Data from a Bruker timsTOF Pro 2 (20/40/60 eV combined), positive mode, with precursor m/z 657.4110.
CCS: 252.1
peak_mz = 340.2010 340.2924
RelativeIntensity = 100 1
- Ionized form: [2M+Na]+
- Neutral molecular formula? C18H27N3O2
